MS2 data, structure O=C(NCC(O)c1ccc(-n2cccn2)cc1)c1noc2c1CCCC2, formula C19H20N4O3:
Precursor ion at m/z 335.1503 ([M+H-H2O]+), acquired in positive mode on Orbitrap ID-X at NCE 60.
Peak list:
212.0822 13
194.0713 11
184.0871 25
169.0762 12
168.0658 50
157.0760 100
130.0650 34
128.0619 23
122.0599 17
103.0540 10
96.0805 10
95.0489 17
94.0649 17
80.0128 10
79.0539 21
67.0540 18
